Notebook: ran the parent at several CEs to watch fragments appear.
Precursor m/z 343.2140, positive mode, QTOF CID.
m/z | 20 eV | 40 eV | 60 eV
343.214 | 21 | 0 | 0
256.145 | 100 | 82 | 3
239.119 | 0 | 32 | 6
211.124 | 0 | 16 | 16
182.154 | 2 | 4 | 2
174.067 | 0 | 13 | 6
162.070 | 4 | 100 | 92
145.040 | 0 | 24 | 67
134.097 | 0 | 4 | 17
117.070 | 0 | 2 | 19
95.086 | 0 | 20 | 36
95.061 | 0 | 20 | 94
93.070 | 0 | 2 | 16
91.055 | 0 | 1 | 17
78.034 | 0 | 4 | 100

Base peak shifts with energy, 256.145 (C15H18N3O+) first, then 78.034 (C5H4N+) at the top of the ramp.
Adduct: [M+H]+. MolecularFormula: C19H26N4O2. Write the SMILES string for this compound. O=c1cc(NCC2(N3CCOCC3)CCCCC2)nc2ccccn12.
